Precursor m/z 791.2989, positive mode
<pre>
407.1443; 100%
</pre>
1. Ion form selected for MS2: [2M+Na]+
2. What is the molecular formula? C18H28N2O3S2
3. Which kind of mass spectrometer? Bruker timsTOF Pro 2
4. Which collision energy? 60 eV
5. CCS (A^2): 264.5
